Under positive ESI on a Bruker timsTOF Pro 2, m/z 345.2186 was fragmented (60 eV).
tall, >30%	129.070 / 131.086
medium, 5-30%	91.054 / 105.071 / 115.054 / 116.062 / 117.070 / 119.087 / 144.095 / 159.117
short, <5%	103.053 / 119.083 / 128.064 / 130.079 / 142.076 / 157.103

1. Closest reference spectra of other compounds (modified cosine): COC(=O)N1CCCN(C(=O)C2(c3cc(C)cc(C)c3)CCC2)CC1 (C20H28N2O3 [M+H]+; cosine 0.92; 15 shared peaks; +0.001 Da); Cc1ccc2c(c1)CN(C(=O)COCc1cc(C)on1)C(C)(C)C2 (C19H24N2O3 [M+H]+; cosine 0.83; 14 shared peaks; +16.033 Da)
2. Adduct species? [M+H]+
3. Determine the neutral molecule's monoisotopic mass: 344.2100
4. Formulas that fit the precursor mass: C20H28N2O3 (+3.9 ppm), C17H32ClF3O (+5.7 ppm), C20H31ClF2 (+9.0 ppm); 27 CHNOPSFCl formulas within 10 ppm
5. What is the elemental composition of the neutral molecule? C20H28N2O3
6. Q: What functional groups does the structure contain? amide; benzene ring
7. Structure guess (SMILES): Cc1cc(C)cc(C2(C(=O)NCC3(C(N)=O)CCOCC3)CCC2)c1
